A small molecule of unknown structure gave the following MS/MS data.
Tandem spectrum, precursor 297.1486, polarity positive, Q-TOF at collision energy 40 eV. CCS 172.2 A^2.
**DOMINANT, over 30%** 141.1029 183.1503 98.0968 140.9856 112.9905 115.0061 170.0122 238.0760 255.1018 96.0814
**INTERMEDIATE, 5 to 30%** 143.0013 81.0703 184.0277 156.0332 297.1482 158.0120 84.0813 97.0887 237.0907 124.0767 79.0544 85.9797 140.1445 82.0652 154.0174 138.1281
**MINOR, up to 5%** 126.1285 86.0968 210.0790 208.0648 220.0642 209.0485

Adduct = [M+H]+
Formula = C14H21ClN4O
Smiles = C1C(CNC(=O)c2ncncc2Cl)CCCN1C(C)C
Name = 5-chloro-N-{[1-(propan-2-yl)piperidin-3-yl]methyl}pyrimidine-4-carboxamide
